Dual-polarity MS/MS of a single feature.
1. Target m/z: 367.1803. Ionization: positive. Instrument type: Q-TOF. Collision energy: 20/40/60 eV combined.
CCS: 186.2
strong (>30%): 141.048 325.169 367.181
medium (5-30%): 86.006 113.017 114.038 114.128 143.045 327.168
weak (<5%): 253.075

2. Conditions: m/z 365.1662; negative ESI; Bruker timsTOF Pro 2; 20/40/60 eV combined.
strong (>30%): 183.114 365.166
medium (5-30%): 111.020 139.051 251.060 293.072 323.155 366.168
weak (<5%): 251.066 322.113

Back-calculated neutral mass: 366.1730 from 367.1803 as [M+H]+, 366.1735 from 365.1662 as [M-H]-.
What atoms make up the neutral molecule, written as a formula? C17H26N4O3S. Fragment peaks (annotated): from the [M+H]+ precursor, 325.169 C15H25N4O2S+, 141.048 C6H9N2S+, 114.128 C7H16N+, 113.017 C4H5N2S+, 86.006 C3H4NS+. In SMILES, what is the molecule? CCCC1(CCC)NC(=O)N(Cc2csc(N(CC)C(C)=O)n2)C1=O. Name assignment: N-{4-[(2,5-dioxo-4,4-dipropylimidazolidin-1-yl)methyl]-1,3-thiazol-2-yl}-N-ethylacetamide.
